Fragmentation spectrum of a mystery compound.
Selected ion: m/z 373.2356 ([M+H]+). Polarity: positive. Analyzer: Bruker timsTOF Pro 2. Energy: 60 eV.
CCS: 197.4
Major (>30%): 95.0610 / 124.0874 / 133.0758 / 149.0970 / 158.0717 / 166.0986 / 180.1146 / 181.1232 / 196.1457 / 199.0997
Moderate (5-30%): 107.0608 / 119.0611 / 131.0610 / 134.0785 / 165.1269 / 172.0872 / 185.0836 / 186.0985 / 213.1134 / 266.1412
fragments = 199.0997 C11H11N4+; 196.1457 C10H18N3O+; 180.1146 C9H14N3O+; 124.0874 C6H10N3+; 95.0610 C5H7N2+
formula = C19H28N6O2
rdbe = 9
smiles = COCc1cc(NC2CCC(=O)NC2c2cnn(C)c2)nc(C(C)(C)C)n1
name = (5R,6S)-5-{[2-tert-butyl-6-(methoxymethyl)pyrimidin-4-yl]amino}-6-(1-methyl-1H-pyrazol-4-yl)piperidin-2-one
